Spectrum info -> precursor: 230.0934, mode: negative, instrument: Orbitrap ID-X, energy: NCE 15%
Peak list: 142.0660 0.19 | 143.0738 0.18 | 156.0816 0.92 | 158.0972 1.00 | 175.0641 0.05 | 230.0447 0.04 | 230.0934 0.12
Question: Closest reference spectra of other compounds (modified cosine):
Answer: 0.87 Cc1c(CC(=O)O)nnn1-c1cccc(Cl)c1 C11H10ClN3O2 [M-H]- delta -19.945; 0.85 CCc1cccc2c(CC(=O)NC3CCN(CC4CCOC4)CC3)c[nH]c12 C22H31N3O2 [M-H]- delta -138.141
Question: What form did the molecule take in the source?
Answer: [M-H]-
Question: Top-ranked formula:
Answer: C12H13N3O2
Question: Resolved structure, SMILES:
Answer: Cc1ccc(-n2nnc(CC(=O)O)c2C)cc1
